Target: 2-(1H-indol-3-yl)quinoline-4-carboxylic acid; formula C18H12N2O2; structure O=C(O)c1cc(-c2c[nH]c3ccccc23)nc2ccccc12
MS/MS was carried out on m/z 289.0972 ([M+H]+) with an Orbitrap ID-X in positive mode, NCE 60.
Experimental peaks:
over 30%: 116.0494 / 117.0572 / 128.0494 / 217.0885 / 243.0915 / 245.1071 / 261.1020 / 289.0970. 5 to 30%: 146.0600 / 216.0808 / 218.0964 / 244.0994.
